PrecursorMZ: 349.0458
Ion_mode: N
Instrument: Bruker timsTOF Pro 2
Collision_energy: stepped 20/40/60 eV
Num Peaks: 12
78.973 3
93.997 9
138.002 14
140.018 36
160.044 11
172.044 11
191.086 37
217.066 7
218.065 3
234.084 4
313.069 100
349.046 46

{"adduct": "[M-H]-", "fragments": "313.069 C13H17N2O3S2-; 217.066 C8H13N2O3S-; 191.086 C7H15N2O2S-; 172.044 C7H10NO2S-; 160.044 C6H10NO2S-; 140.018 C6H6NOS-; 138.002 C6H4NOS-; 93.997 CH4NO2S-", "formula": "C13H19ClN2O3S2", "rdbe": "5", "groups": "amide, sulfonamide, thiophene, aryl chloride", "smiles": "CS(=O)(=O)NC1CCCC1CNC(=O)Cc1ccc(Cl)s1", "name": "2-(5-chlorothiophen-2-yl)-N-[(2-methanesulfonamidocyclopentyl)methyl]acetamide"}
